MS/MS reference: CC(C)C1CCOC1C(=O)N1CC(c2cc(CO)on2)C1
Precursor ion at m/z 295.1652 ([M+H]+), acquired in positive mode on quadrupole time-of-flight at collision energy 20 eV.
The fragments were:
Strong: [113.0968 [C7H13O+],155.0824 [C7H11N2O2+],295.1652 [C15H23N2O4+]]
Medium: [83.0860 [C6H11+],95.0865 [C7H11+],267.1715 [C14H23N2O3+]]
CCS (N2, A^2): 168.0
